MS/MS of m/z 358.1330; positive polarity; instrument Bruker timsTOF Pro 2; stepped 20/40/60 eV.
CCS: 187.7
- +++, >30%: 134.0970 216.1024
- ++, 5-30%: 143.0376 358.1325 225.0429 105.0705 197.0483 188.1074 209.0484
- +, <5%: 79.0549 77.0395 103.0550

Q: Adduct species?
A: [M+H]+
Q: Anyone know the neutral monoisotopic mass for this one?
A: 357.1244
Q: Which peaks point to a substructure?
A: 77.0395 = phenyl
Q: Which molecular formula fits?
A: C19H20ClN3O2
Q: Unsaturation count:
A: 11
Q: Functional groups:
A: amide, lactam, benzene ring, pyridine, aryl chloride
Q: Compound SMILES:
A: O=C(C1CC(=O)N(c2cccc(C)c2C)C1)N(C)c1ccc(Cl)cn1
